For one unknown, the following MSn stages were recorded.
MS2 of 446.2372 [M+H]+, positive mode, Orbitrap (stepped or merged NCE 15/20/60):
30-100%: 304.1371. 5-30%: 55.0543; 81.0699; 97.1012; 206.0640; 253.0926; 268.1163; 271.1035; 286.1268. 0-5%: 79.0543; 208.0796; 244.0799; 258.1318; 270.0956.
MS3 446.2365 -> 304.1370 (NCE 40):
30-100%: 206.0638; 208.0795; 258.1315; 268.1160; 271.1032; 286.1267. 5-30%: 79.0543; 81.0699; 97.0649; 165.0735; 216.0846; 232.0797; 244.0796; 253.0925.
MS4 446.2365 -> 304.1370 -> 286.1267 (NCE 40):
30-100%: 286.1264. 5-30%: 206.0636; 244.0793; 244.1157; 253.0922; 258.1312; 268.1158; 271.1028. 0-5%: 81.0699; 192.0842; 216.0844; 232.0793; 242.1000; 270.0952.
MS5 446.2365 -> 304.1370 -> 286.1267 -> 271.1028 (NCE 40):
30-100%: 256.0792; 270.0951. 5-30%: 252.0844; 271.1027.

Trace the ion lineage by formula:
C25H36NO4S+ -(C8H14O2)-> C17H22NO2S+ -(H2O)-> C17H20NOS+ -(CH3)-> C16H17NOS+
Molecular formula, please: C25H35NO4S. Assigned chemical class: Thiophenes / Thiophene carboxylic acids and derivatives. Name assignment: Lomibuvir. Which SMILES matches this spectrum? CC1CCC(C(=O)N(c2cc(C#CC(C)(C)C)sc2C(=O)O)C2CCC(O)CC2)CC1.
